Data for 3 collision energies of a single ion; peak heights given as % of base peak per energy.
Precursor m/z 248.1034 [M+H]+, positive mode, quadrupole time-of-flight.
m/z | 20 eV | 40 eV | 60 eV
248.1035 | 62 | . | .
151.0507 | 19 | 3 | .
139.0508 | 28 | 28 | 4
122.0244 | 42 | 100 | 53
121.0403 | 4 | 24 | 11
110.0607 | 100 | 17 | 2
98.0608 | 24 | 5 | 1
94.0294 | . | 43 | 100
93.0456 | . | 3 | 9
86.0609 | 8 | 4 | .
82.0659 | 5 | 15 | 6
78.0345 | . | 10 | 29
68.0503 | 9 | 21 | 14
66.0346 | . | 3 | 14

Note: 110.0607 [C6H8NO+] is the top peak at low CE, replaced by 94.0294 [C5H4NO+] once the energy is high.
Annotate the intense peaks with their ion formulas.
151.0507 C7H7N2O2+; 139.0508 C6H7N2O2+; 122.0244 C6H4NO2+; 121.0403 C6H5N2O+; 110.0607 C6H8NO+; 98.0608 C5H8NO+; 94.0294 C5H4NO+; 82.0659 C5H8N+
Best-fit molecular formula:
C12H13N3O3
Top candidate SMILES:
Cc1noc(C)c1CNC(=O)c1ccc(O)nc1
